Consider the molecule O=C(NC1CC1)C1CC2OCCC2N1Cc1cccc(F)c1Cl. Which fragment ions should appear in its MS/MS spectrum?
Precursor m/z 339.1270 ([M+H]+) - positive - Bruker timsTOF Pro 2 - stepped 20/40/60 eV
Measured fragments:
107.030 | 4 = C7H4F+
143.006 | 100 = C7H5ClF+
236.064 | 18 = C13H12ClFN+
254.075 | 85 = C13H14ClFNO+
339.127 | 21 = C17H21ClFN2O2+
Ion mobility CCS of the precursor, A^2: 172.1
